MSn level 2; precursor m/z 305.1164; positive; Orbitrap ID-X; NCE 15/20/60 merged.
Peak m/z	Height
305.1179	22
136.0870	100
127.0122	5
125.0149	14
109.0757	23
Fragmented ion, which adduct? [M+H]+
What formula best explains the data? C15H17ClN4O
Resolved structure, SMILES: Cn1ncc2c1CCNC2C(=O)NCc1ccc(Cl)cc1
